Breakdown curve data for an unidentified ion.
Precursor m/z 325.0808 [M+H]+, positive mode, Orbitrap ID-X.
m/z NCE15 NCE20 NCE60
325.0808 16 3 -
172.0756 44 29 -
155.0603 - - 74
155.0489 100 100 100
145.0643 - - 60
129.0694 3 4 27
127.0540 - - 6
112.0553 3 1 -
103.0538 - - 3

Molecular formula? C18H13FN2OS. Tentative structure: O=C(NC(=S)Nc1ccccc1F)c1ccc2ccccc2c1.
